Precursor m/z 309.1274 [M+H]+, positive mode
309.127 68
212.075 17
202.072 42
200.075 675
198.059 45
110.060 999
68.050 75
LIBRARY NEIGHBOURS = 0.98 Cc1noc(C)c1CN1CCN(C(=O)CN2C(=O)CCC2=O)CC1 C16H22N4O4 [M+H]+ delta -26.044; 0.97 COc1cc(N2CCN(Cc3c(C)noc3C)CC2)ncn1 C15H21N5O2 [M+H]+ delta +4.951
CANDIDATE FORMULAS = C9H19F3N2O6 (+2.0 ppm), C15H20N2O3S (+2.1 ppm), C10H20F4N2O2S (+6.4 ppm), C9H20ClF3N4O2 (-8.3 ppm), C7H19ClF2N6O3 (+8.4 ppm); 41 CHNOPSFCl formulas within 10 ppm
FORMULA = C15H20N2O3S
FRAGMENTS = 200.075 C9H14NO2S+; 198.059 C9H12NO2S+; 110.060 C6H8NO+; 68.050 C4H6N+
SMILES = Cc1noc(C)c1CN(C)CCS(=O)(=O)c1ccccc1
INSTRUMENT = Bruker timsTOF Pro 2
COLLISION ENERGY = 20 eV
CCS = 168.0
